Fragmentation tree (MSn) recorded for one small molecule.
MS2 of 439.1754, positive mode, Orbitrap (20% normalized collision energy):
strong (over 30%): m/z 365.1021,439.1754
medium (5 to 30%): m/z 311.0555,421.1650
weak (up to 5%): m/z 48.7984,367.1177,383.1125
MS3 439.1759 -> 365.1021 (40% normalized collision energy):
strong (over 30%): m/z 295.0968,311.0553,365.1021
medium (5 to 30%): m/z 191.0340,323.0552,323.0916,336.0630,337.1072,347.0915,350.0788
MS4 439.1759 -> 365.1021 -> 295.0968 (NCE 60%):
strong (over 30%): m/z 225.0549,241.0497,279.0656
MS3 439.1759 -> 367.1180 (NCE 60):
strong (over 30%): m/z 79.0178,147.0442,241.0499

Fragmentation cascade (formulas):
C25H27O7+ -(C4H10O)-> C21H17O6+ -(C3H2O2)-> C18H15O4+
C25H27O7+ -(C4H8O)-> C21H19O6+
Adduct	[M+H]+
Formula	C25H26O7
Smiles	C=C(C)C(O)Cc1c(O)cc(O)c2c(=O)c(CC=C(C)C)c(-c3ccc(O)cc3O)oc12
